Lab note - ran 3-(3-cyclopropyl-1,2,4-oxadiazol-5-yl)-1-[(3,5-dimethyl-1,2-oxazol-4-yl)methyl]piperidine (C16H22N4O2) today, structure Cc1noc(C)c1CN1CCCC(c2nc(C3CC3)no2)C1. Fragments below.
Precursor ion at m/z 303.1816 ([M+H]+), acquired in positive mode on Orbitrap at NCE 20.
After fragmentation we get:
68.0490 8 C4H6N+
106.0646 6
110.0594 100 C6H8NO+
194.1284 30 C10H16N3O+
303.1818 35 C16H23N4O2+
